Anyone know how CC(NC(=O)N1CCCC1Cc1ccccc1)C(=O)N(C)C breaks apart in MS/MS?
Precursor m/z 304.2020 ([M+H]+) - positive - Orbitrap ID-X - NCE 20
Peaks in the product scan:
{259.1446 = 59; 231.1496 = 60; 188.1072 = 100}
